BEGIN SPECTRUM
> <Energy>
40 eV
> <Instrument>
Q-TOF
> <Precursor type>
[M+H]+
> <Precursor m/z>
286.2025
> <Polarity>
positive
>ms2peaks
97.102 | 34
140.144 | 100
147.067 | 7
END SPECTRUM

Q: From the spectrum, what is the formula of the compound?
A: C16H23N5
Q: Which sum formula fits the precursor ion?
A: C16H24N5+
Q: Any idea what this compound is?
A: N-methyl-N-[(1-phenyl-1H-1,2,3,4-tetrazol-5-yl)methyl]cycloheptanamine
Q: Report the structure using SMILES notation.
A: c1cccc(-n2nnnc2CN(C)C2CCCCCC2)c1
